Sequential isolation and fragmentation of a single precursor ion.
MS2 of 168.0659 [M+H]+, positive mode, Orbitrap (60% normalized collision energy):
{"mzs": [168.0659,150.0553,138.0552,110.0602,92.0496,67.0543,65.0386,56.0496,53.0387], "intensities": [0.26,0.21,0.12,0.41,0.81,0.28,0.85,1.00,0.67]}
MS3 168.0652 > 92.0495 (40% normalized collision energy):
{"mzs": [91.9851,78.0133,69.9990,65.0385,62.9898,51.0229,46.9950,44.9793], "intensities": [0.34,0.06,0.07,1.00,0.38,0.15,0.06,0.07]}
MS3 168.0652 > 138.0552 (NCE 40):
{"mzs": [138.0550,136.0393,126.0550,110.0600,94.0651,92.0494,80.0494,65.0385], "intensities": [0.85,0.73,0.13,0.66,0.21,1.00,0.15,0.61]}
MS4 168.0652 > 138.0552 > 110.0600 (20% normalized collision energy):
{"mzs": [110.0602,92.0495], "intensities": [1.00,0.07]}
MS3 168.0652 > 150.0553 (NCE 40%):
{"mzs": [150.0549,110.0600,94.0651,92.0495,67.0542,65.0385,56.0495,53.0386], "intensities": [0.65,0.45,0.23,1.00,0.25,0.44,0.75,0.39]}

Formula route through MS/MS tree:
C8H10NO3+ -(C2H4O3)-> C6H6N+
C8H10NO3+ -(CH2O)-> C7H8NO2+ -(CO)-> C6H8NO+
C8H10NO3+ -(H2O)-> C8H8NO2+
1. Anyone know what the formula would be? C8H9NO3
2. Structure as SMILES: Cc1ccc(C(=O)O)c(=O)n1C
